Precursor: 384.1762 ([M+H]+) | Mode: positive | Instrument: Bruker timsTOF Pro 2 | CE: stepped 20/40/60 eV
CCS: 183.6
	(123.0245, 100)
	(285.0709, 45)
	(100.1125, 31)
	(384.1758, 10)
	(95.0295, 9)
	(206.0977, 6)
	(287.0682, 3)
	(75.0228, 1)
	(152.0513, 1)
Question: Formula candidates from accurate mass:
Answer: C18H26FN3O3S (+2.7 ppm), C13H21N9O5 (+6.2 ppm), C11H27ClN9O2P (-6.4 ppm); 77 CHNOPSFCl formulas within 10 ppm
Question: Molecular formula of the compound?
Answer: C18H26FN3O3S
Question: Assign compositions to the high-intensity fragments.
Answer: 285.0709 C12H14FN2O3S+; 206.0977 C12H13FNO+; 123.0245 C7H4FO+; 100.1125 C6H14N+; 95.0295 C6H4F+
Question: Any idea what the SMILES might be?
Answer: c1(C(=O)N2CCC(NS(=O)(=O)N3CCCC(C)C3)CC2)ccccc1F
